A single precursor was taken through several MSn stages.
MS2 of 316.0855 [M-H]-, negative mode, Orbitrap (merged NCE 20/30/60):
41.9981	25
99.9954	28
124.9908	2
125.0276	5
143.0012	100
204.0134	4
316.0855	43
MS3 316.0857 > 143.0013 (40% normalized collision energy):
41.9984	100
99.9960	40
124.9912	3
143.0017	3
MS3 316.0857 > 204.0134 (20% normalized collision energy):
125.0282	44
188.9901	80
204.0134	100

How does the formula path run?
C16H15ClN3O2- -(C11H11NO)-> C5H4ClN2O-
1. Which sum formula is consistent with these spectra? C16H16ClN3O2
2. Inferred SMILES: O=C1CCC(NC(=O)c2cc(Cl)c[nH]2)C(c2ccccc2)N1
